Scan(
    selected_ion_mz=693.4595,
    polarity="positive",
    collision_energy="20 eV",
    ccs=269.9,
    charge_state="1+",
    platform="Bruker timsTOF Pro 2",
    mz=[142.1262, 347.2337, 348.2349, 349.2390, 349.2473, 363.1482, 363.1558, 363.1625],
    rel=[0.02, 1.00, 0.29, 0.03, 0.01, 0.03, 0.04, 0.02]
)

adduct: [2M+H]+
formula: C20H30N2O3
precursor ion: C40H61N4O6+
fragments: 347.2337 C20H31N2O3+
